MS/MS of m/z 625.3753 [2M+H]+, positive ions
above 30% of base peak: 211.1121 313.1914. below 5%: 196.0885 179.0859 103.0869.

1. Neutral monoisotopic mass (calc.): 312.1838
2. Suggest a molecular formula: C19H24N2O2
3. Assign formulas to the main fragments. 313.1914 C19H25N2O2+, 211.1121 C15H15O+
4. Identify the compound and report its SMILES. COc1ccccc1-c1ccc(C(C)NC(=O)C(C)(C)N)cc1
5. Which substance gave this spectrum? 2-amino-N-(1-{2'-methoxy-[1,1'-biphenyl]-4-yl}ethyl)-2-methylpropanamide
6. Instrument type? Bruker timsTOF Pro 2
7. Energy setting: 20/40/60 eV combined
8. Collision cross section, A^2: 256.0
